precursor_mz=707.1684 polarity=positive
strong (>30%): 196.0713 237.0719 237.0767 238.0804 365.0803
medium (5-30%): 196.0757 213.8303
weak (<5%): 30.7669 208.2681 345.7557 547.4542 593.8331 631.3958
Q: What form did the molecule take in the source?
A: [2M+Na]+
Q: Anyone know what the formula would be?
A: C17H15ClN4O2
Q: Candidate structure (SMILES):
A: Cn1cnnc1-c1cccc(NC(=O)COc2ccccc2Cl)c1
Q: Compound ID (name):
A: 2-(2-chlorophenoxy)-N-[3-(4-methyl-4H-1,2,4-triazol-3-yl)phenyl]acetamide
Q: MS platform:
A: Bruker timsTOF Pro 2
Q: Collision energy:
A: 60 eV
Q: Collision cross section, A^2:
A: 258.9
